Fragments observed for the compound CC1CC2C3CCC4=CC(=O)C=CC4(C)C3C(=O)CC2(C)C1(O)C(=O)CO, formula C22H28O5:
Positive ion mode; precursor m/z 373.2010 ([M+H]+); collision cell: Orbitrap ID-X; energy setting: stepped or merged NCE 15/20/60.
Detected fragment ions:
m/z 107.0853 intensidad 27 [C8H11+], m/z 119.0853 intensidad 27 [C9H11+], m/z 121.0646 intensidad 30 [C8H9O+], m/z 147.0805 intensidad 100 [C10H11O+], m/z 159.0806 intensidad 42 [C11H11O+], m/z 171.0807 intensidad 69 [C12H11O+], m/z 173.0964 intensidad 26 [C12H13O+], m/z 279.1753 intensidad 28 [C20H23O+], m/z 309.1861 intensidad 29 [C21H25O2+], m/z 337.1810 intensidad 31 [C22H25O3+], m/z 355.1913 intensidad 40 [C22H27O4+], m/z 373.2022 intensidad 35 [C22H29O5+]
